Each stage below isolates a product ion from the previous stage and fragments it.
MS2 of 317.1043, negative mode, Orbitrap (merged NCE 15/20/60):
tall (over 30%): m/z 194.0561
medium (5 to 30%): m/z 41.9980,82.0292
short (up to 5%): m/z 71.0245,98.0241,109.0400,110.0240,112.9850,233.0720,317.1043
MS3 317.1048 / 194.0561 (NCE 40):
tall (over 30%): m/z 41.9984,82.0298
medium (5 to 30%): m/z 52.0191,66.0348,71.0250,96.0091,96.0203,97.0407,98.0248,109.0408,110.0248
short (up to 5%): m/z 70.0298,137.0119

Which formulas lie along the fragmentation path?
C15H14FN4O3-, minus C7H6FN gives C8H8N3O3-
1. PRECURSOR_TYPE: [M-H]-
2. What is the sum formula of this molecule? C15H15FN4O3
3. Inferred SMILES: Cc1noc(CNC(=O)C2CC(=O)N(c3ccc(F)cc3)C2)n1
